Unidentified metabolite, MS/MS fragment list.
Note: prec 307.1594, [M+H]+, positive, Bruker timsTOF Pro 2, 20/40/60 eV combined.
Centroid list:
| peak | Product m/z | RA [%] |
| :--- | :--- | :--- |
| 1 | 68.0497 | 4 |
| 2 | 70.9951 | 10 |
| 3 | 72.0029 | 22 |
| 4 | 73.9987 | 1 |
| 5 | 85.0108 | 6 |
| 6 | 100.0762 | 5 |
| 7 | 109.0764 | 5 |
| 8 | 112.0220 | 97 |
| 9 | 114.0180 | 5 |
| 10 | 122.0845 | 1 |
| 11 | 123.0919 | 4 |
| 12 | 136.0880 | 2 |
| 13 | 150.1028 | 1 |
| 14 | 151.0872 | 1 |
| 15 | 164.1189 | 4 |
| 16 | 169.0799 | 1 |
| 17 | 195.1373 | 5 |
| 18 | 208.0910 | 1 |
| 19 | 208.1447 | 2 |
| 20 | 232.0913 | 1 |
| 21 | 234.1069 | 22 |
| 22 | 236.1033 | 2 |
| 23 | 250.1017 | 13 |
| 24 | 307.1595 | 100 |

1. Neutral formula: C15H22N4OS
2. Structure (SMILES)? c1(C)nn(Cc2nc(C)cs2)c(C)c1C1COCCN1C
